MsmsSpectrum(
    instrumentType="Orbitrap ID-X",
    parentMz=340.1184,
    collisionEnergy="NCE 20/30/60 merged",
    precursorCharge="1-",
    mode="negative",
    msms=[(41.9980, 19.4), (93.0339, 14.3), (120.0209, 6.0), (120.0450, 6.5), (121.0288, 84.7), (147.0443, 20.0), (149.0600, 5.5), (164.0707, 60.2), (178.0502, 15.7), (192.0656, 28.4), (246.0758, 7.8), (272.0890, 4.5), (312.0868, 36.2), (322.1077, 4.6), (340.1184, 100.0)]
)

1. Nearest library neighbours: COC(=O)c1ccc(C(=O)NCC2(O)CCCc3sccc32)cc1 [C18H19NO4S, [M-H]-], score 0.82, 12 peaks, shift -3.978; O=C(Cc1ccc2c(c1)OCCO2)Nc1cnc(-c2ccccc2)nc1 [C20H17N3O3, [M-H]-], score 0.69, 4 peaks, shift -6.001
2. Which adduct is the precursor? [M-H]-
3. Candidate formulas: C19H19NO5 (-1.9 ppm), C13H28NO3PS2 (+2.5 ppm), C13H24ClNO7 (+4.5 ppm), C14H22F3NO3S (-4.6 ppm); 30 CHNOPSFCl formulas within 5 ppm
4. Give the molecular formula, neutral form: C19H19NO5
5. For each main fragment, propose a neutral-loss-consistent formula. 312.0868 C17H14NO5-; 192.0656 C10H10NO3-; 178.0502 C9H8NO3-; 164.0707 C9H10NO2-; 147.0443 C9H7O2-; 121.0288 C7H5O2-; 93.0339 C6H5O-; 41.9980 CNO-
6. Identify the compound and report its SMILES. COC(=O)c1ccc(C(=O)NCC2(O)CCOc3ccccc32)cc1
